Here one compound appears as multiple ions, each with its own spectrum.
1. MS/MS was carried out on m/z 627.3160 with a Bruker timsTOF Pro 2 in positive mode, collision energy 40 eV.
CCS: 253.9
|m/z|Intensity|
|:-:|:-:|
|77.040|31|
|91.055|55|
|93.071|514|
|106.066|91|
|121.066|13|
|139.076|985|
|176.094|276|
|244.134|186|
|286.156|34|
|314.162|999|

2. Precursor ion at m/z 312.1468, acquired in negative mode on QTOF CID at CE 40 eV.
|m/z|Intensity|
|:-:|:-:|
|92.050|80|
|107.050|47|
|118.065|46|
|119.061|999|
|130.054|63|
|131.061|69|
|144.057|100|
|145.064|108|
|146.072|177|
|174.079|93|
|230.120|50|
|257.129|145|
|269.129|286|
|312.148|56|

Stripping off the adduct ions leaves 313.1544 from 627.3160 as [2M+H]+; 313.1541 from 312.1468 as [M-H]-.
- State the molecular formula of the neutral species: C16H19N5O2
- Determine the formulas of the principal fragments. from the [2M+H]+ precursor, 314.162 C16H20N5O2+, 244.134 C15H18NO2+, 176.094 C8H10N5+, 139.076 C8H11O2+, 93.071 C7H9+
- Proposed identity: N-{4-[(1H-1,2,3,4-tetrazol-5-yl)methyl]phenyl}-6-oxaspiro[2.5]octane-1-carboxamide
- Predicted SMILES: O=C(Nc1ccc(Cc2nnn[nH]2)cc1)C1CC12CCOCC2
